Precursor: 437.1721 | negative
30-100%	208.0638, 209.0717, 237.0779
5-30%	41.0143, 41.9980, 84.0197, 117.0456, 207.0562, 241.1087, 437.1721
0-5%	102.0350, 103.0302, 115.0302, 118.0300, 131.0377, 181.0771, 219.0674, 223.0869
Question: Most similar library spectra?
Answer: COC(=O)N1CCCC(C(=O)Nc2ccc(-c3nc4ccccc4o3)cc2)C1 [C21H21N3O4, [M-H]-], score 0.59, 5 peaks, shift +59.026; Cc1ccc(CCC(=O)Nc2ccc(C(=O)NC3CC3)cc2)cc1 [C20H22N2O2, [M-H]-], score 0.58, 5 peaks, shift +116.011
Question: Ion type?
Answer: [M-H]-
Question: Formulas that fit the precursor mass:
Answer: C25H30N2OS2 (-1.3 ppm), C17H23F5N6O2 (-2.0 ppm), C25H22N6O2 (-2.4 ppm), C15H31N6O5PS (-4.7 ppm); 97 CHNOPSFCl formulas within 5 ppm
Question: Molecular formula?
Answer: C25H22N6O2
Question: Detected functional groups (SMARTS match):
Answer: amide; methoxy; benzene ring; pyridine; indole
Question: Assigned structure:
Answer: COc1ccccc1-n1nnc(C(=O)NCCc2c[nH]c3ccccc23)c1-c1ccccn1
Question: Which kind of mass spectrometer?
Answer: Orbitrap ID-X, MSn scans merged into one pseudo-MS2
Question: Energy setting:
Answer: stepped or merged NCE 20/30/40/60
